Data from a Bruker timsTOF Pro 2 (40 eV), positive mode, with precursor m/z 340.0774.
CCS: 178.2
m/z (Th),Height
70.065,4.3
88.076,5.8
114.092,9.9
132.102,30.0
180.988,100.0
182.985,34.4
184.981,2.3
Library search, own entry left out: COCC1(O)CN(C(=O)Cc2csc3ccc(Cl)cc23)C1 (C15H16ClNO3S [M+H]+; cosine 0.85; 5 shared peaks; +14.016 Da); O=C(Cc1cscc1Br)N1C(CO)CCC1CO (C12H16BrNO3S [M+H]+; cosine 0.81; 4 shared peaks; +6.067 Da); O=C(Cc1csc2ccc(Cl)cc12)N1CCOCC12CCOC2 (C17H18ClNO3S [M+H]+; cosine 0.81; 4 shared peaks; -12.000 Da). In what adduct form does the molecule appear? [M+H]+. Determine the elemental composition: C16H18ClNO3S. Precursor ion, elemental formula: C16H19ClNO3S+. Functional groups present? amide, alcohol, benzene ring, morpholine, thiophene, aryl chloride. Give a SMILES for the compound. CC1COC(CO)CN1C(=O)Cc1csc2ccc(Cl)cc12.
